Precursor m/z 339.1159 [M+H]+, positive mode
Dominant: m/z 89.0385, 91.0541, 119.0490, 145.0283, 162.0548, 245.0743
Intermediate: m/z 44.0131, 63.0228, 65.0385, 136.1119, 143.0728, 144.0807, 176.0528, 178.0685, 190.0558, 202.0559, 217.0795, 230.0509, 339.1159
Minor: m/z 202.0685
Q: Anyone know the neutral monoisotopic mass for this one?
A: 338.1089
Q: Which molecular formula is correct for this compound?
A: C19H18N2O2S
Q: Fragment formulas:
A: 162.0548 C9H8NO2+; 145.0283 C9H5O2+; 119.0490 C8H7O+; 91.0541 C7H7+; 89.0385 C7H5+
Q: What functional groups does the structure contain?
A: amide; aniline nitrogen; benzene ring; furan
Q: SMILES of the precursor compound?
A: c1c(C(=O)NC(=S)Nc2c(C)cccc2CC)oc2ccccc12
Q: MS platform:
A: Orbitrap ID-X, MSn scans merged into one pseudo-MS2
Q: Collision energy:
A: stepped or merged NCE 20/30/40/45/60
